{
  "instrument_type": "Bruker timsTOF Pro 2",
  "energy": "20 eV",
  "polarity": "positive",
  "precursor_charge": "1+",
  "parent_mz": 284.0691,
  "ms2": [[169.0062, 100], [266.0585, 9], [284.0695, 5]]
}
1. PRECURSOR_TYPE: [M+H]+
2. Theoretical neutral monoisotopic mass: 283.0611
3. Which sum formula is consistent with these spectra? C13H14ClNO4
4. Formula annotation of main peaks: 266.0585 C13H13ClNO3+, 169.0062 C8H6ClO2+
5. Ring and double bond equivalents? 7
6. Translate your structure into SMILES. COc1cc(Cl)ccc1C(=O)NC1CC(C(=O)O)C1
